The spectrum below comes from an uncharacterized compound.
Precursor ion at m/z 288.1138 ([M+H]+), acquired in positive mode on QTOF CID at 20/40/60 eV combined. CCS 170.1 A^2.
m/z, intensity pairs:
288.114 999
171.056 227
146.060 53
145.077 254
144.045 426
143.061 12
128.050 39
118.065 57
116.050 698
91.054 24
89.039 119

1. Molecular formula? C18H13N3O
2. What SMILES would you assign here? c1cccc2ncc(NC(=O)c3cccc4[nH]ccc34)cc12
